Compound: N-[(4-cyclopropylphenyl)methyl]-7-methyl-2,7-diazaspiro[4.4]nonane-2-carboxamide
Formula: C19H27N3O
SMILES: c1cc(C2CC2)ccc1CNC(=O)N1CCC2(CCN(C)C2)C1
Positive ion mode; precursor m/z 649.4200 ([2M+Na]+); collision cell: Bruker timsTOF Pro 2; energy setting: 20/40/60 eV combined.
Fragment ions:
high [> 30 %]: 336.2052 [C19H27N3NaO+] | mid [5–30 %]: 131.0863 [C10H11+] | low [≤ 5 %]: 649.4229
Ion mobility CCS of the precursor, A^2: 259.6
